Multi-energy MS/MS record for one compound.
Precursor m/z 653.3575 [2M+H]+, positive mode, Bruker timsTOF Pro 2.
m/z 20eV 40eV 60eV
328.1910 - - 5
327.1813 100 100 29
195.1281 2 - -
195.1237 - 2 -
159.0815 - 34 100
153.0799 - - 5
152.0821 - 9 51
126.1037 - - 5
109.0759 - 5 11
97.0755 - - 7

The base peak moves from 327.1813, C18H23N4O2+, at the lowest energy to 159.0815, C11H11O+, at the highest.
Q: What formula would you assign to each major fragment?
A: 327.1813 C18H23N4O2+, 159.0815 C11H11O+, 152.0821 C7H10N3O+, 109.0759 C6H9N2+
Q: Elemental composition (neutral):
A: C18H22N4O2
Q: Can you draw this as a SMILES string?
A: Cc1cc(CNC(=O)NC(C)c2oc3ccccc3c2C)n(C)n1
